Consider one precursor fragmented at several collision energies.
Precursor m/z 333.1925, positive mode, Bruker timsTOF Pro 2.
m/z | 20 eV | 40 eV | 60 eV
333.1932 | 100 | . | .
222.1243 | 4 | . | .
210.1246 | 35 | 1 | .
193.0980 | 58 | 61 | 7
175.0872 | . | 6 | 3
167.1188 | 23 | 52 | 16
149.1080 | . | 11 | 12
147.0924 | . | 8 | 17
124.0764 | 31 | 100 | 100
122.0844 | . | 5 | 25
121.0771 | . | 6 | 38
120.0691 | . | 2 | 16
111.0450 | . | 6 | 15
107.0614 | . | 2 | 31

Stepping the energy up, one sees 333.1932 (C17H25N4O3+) lose its lead to 124.0764 (C7H10NO+).
1. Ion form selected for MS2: [M+H]+
2. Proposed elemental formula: C17H24N4O3
3. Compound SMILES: CCc1nc(C)c(CNC(=O)C2CCCOC2c2nccn2C)o1
